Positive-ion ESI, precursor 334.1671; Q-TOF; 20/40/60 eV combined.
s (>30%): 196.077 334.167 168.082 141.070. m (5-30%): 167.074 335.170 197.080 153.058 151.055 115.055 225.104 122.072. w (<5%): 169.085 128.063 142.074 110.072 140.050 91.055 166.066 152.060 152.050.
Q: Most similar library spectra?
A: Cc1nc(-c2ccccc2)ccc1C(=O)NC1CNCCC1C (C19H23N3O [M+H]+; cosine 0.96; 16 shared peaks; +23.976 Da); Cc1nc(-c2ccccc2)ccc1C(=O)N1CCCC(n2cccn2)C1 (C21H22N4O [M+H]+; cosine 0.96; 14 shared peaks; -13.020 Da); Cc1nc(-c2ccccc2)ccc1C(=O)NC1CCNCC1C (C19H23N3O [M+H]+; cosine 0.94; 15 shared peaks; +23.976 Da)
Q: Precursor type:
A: [M+H]+
Q: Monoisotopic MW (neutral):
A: 333.1590
Q: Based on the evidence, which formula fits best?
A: C19H19N5O
Q: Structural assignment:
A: Cc1nc(-c2ccccc2)ccc1C(=O)NCc1nnc2n1CCC2
Q: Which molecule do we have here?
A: 2-methyl-6-phenyl-N-({5H,6H,7H-pyrrolo[2,1-c][1,2,4]triazol-3-yl}methyl)pyridine-3-carboxamide
